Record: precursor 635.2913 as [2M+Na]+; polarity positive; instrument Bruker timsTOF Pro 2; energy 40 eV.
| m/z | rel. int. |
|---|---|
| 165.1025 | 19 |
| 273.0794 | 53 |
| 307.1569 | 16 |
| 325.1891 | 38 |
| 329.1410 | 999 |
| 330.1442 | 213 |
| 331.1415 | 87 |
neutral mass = 306.1514
formula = C15H22N4OS
fragments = 329.1410 C15H22N4NaOS+; 273.0794 C13H13N4OS+
smiles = Cc1c(C(=O)N(C)CCc2nccs2)cnn1C(C)(C)C
name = 1-tert-butyl-N,5-dimethyl-N-[2-(1,3-thiazol-2-yl)ethyl]-1H-pyrazole-4-carboxamide
